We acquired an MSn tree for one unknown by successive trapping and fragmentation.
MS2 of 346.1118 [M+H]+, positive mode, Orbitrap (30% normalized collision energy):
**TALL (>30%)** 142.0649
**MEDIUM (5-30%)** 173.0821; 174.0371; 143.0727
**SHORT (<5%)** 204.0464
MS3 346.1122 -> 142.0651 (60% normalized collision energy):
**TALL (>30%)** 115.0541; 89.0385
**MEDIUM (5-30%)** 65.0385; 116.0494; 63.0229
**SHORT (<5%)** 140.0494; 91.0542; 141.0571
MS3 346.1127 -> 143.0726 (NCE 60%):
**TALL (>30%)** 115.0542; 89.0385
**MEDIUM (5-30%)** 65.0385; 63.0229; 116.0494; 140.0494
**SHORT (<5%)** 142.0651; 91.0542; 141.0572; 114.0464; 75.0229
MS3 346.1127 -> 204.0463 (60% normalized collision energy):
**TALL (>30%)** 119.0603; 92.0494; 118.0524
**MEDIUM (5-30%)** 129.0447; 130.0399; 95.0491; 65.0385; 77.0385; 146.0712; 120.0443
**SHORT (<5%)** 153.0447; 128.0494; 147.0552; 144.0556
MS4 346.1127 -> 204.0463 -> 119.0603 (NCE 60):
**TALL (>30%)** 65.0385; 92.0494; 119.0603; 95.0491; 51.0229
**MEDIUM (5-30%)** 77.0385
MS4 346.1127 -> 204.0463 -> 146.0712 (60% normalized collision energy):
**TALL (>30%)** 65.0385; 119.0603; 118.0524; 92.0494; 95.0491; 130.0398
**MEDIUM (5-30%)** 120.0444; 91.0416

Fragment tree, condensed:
C19H16N5S+ -(C9H8N4S)-> C10H8N+
C19H16N5S+ -(C9H7N4S)-> C10H9N+
C19H16N5S+ -(C10H8N)-> C9H8N4S+
{"formula": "C19H15N5S", "smiles": "c1c(CSc2nnc3n(C)c4ccccc4n23)cnc2ccccc12"}
